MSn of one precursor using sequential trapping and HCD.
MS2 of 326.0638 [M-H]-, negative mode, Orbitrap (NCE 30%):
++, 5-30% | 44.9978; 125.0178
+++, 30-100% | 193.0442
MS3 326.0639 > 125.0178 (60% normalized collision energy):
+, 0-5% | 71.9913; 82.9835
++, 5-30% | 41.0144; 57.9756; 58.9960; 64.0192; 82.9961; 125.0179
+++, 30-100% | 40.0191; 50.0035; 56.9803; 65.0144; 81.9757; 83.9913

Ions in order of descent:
C13H16N3O3S2- -(C8H11NO3S)-> C5H5N2S-
{"formula": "C13H17N3O3S2", "name": "N-[5-(cyclopropanesulfonyl)-4H,5H,6H,7H-[1,3]thiazolo[5,4-c]pyridin-2-yl]cyclopropanecarboxamide", "smiles": "O=C(Nc1nc2c(s1)CN(S(=O)(=O)C1CC1)CC2)C1CC1"}
